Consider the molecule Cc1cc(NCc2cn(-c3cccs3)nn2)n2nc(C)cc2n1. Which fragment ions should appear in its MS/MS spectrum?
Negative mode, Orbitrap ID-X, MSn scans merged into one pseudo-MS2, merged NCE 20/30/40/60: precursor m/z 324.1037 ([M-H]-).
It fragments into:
M/Z	Int.
161.082	1.00
120.056	0.11
96.056	0.30
64.019	0.11
